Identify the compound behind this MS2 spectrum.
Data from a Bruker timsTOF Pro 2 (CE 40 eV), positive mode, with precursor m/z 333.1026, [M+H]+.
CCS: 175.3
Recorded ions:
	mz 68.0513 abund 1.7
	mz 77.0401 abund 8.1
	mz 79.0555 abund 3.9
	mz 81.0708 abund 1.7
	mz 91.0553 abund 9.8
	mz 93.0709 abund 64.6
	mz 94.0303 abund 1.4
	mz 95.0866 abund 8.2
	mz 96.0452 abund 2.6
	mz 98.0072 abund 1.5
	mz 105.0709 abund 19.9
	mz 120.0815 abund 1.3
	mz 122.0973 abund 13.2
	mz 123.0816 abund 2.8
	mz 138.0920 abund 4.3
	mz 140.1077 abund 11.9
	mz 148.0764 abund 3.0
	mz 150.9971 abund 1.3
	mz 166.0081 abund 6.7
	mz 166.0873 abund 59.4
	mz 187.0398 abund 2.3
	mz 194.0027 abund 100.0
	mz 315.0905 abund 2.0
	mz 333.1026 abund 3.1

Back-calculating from [M+H]+, 333.1026 - 1.0073 yields a neutral mass of 332.0953 Da.
Considering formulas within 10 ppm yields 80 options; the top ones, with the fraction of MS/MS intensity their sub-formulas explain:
C12H17FN4O4S -0.4 ppm, 100%
C15H16N4O3S +3.0 ppm, 100%
C14H18ClFN2O4 +4.2 ppm, 100%
Explained-intensity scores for C15H16N4O3S and C12H17FN4O4S are indistinguishable; the molecular formula is C15H16N4O3S (+3.0 ppm, RDBE 10).
With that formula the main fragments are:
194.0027 C7H4N3O2S+, loss of C8H13NO
166.0873 C9H12NO2+, loss of C6H5N3OS
140.1077 C8H14NO+, loss of C7H3N3O2S
122.0973 C8H12N+, loss of C7H5N3O3S
105.0709 C8H9+, loss of C7H8N4O3S
95.0866 C7H11+, loss of C8H6N4O3S
93.0709 C7H9+, loss of C8H8N4O3S
91.0553 C7H7+, loss of C8H10N4O3S
77.0401 C6H5+, loss of C9H12N4O3S
Confirmed: O=C(Nc1nnc(-c2ccco2)s1)N1CC2CC3CC2C1C3O (C15H16N4O3S).
